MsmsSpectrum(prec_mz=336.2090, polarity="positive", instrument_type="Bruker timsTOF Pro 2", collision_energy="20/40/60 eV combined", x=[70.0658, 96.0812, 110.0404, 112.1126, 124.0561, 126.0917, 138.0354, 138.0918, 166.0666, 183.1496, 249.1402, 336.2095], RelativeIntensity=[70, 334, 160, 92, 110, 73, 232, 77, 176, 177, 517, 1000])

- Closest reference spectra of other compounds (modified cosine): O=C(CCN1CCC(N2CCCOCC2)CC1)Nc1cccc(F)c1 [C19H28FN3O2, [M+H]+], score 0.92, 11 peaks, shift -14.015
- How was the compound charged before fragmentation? [M+H]+
- Possible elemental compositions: C11H26FN9S (+0.4 ppm), C18H26FN3O2 (+2.4 ppm), C10H25N9O4 (-3.7 ppm); 22 CHNOPSFCl formulas within 10 ppm
- Best-fit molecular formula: C18H26FN3O2
- Which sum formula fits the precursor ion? C18H27FN3O2+
- What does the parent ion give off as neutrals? C4H9NO (morpholine) to 249.1402
- Ring/double-bond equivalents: 7
- Resolved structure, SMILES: O=C(CCN1CCC(N2CCOCC2)CC1)Nc1cccc(F)c1
